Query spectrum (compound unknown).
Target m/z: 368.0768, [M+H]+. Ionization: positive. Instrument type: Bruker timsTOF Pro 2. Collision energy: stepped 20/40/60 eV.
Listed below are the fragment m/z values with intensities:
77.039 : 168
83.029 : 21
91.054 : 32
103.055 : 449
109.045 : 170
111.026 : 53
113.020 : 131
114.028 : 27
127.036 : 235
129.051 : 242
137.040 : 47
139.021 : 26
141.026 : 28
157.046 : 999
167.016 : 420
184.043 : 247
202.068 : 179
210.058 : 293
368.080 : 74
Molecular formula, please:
C17H15F2NO4S
Tentative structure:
CC(Oc1ccc(F)c(F)c1)C(=O)NC1CS(=O)(=O)c2ccccc21
